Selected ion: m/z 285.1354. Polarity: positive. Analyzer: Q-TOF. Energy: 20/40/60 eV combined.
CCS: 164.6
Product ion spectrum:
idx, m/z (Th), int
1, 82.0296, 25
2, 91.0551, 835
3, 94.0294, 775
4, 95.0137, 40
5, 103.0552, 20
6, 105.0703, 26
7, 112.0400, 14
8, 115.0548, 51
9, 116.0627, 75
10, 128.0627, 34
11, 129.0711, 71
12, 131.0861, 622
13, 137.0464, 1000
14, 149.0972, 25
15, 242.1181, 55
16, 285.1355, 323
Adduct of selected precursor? [M+H]+. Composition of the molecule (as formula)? C15H16N4O2. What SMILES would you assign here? OC(CCc1ccccc1)Cn1nnc(-c2ccco2)n1.
